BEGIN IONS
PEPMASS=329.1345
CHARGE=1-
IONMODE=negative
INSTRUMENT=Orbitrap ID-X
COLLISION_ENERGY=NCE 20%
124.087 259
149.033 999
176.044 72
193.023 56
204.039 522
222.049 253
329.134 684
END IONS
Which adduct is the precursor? [M-H]-. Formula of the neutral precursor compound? C13H17F3N6O. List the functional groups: urea; pyrazole; trifluoromethyl. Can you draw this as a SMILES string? CCc1nn(C)cc1NC(=O)NCc1cc(C(F)(F)F)nn1C.
